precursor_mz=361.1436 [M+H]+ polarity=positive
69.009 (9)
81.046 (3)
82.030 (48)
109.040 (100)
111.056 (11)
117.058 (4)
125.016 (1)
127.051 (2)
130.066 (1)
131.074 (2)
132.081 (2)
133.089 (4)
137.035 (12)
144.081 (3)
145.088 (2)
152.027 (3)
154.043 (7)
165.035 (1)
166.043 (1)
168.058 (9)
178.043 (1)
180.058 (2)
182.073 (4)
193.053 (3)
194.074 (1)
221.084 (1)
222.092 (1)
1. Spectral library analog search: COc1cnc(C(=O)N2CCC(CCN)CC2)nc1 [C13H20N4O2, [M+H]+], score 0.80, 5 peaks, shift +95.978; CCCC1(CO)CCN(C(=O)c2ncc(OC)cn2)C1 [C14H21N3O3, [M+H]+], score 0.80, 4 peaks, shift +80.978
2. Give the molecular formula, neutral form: C18H21ClN4O2
3. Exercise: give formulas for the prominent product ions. 182.073 C10H13ClN+, 168.058 C9H11ClN+, 154.043 C8H9ClN+, 137.035 C6H5N2O2+, 133.089 C9H11N+, 111.056 C5H7N2O+, 109.040 C5H5N2O+, 82.030 C4H4NO+
4. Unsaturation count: 10
5. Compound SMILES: Cc1c(Cl)cccc1N1CCCN(C(=O)Cn2cccnc2=O)CC1
6. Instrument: Bruker timsTOF Pro 2
7. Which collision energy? 60 eV
8. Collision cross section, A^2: 178.1
